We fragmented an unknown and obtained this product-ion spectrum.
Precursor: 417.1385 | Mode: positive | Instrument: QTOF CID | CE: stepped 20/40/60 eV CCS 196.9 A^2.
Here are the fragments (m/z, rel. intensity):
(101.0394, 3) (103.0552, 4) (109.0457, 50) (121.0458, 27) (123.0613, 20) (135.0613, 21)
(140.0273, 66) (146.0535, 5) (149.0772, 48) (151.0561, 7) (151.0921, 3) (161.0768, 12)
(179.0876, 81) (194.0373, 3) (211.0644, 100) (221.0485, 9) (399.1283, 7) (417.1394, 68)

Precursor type [M+H]+; M(neutral) = 417.1385 - 1.0073 = 416.1312 Da.
Elemental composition C22H22ClFN2O3 (+2.2 ppm, RDBE 12), picked from 201 formulas within 10 ppm.
MS2 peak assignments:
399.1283 C22H21ClFN2O2+, loss of water (H2O)
179.0876 C11H12FO+, loss of C11H11ClN2O2
161.0768 C11H10F+, loss of C11H13ClN2O3
151.0561 C9H8FO+, loss of C13H15ClN2O2
149.0772 C10H10F+, loss of C12H13ClN2O3
135.0613 C9H8F+, loss of C13H15ClN2O3
123.0613 C8H8F+, loss of C14H15ClN2O3
121.0458 C8H6F+, loss of C14H17ClN2O3
109.0457 C7H6F+, loss of C15H17ClN2O3; fluorobenzyl
Best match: O=C1C(NC(=O)C2(c3ccc(F)cc3)CCOCC2)CCN1c1ccccc1Cl [C22H22ClFN2O3]
